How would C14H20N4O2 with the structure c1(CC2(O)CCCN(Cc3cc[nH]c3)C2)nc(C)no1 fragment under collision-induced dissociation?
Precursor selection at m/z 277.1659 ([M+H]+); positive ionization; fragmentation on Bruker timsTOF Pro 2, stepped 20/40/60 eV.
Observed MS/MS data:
80.050(100) (C5H6N+)
82.065(2) (C5H8N+)
84.081(2) (C5H10N+)
94.066(3) (C6H8N+)
96.081(46) (C6H10N+)
111.092(7) (C6H11N2+)
122.061(5) (C7H8NO+)
124.077(2) (C7H10NO+)
168.059(4)
180.114(30) (C9H14N3O+)
198.125(95) (C9H16N3O2+)
277.165(5) (C14H21N4O2+)
